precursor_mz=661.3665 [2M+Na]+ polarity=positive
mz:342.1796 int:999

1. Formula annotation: C17H25N3O3
2. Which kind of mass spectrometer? Bruker timsTOF Pro 2
3. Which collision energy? 20 eV
4. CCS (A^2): 240.2
